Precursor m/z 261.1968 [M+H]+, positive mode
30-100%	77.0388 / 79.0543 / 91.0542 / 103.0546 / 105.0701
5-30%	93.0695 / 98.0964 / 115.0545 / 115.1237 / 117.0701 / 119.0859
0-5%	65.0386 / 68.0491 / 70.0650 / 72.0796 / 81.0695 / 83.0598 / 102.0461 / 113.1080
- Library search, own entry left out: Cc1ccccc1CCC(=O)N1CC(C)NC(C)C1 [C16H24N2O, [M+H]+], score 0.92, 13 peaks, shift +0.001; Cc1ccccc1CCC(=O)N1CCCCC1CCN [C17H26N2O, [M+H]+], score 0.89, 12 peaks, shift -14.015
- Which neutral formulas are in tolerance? C16H24N2O (+2.5 ppm), C14H29O2P (-3.8 ppm), C15H29ClO (-4.5 ppm), C9H21FN8 (+8.5 ppm); 5 CHNOPSFCl formulas within 10 ppm
- Write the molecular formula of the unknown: C16H24N2O
- Annotated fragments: 119.0859 C9H11+, 117.0701 C9H9+, 115.0545 C9H7+, 105.0701 C8H9+, 103.0546 C8H7+, 91.0542 C7H7+, 79.0543 C6H7+, 77.0388 C6H5+
- Informative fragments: 91.0542 = benzyl/tropylium, 77.0388 = phenyl
- Structure, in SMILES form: Cc1cccc(CCC(=O)N2CC(C)NC(C)C2)c1
- Instrument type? Bruker timsTOF Pro 2
- CE: 60 eV
- Collision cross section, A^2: 159.2
